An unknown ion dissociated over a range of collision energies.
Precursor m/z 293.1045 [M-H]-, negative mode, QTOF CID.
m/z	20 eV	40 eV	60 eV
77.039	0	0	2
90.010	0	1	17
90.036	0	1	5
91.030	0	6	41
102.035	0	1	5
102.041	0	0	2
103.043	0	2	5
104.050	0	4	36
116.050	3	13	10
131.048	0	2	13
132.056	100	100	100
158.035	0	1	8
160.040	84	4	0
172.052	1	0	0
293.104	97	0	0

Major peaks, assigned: 160.040 C9H6NO2-, 132.056 C7H6N3-, 116.050 C8H6N-, 104.050 C7H6N-
What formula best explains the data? C16H14N4O2
Translate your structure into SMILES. O=C(CNC(=O)c1ccccc1)Nc1cccc2[nH]ncc12
